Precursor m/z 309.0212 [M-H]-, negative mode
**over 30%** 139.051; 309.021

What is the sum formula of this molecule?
C12H11ClN4O2S
Identify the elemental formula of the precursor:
C12H10ClN4O2S-
Output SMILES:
O=C(Nc1nc(-c2ncccc2Cl)ns1)C1CCCO1
Instrument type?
Bruker timsTOF Pro 2
Energy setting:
stepped 20/40/60 eV
CCS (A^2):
255.5
